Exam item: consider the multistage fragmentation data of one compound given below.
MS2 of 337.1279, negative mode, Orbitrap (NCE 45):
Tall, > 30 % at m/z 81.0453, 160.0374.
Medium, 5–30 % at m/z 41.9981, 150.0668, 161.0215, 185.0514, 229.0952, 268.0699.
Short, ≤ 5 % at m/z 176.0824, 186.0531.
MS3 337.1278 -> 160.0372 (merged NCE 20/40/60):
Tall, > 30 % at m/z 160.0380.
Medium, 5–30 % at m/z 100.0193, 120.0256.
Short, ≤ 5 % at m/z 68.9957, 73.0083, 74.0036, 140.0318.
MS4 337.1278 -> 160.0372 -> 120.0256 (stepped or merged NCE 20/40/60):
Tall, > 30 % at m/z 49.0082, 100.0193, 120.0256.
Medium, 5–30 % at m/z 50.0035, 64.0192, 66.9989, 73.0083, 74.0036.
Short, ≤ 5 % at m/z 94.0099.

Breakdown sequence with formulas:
C16H16F3N4O- -(C9H11N3O)-> C7H5F3N- -(F2H2)-> C7H3FN-
{"adduct": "[M-H]-", "formula": "C16H17F3N4O", "smiles": "Cc1ncc(C(=O)N2CCN(c3cccc(C(F)(F)F)c3)CC2)[nH]1"}
